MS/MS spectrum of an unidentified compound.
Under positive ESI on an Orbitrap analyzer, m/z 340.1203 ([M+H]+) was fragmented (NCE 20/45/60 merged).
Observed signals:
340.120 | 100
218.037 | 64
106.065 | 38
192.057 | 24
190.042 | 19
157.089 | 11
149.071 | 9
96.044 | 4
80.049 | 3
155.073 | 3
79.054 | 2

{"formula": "C19H18ClN3O", "smiles": "c1cc(-c2cc(C(=O)NC(C)c3cccnc3)n(C)c2)ccc1Cl", "name": "4-(4-CHLOROPHENYL)-1-METHYL-N-[1-(PYRIDIN-3-YL)ETHYL]-1H-PYRROLE-2-CARBOXAMIDE"}
